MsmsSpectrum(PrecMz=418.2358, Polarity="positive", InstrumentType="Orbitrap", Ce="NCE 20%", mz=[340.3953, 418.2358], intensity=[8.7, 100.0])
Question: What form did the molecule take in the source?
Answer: [M+Na]+
Question: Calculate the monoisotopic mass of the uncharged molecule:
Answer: 395.2460
Question: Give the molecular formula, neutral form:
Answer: C25H33NO3
